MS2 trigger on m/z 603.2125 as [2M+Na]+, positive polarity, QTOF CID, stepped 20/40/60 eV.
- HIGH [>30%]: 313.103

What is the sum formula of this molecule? C12H14N6O3. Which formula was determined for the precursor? C24H28N12NaO6+. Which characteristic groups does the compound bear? nitrile, pyrimidine. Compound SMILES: Cc1nc(CN(C)c2c(C#N)c(=O)n(C)c(=O)n2C)no1.
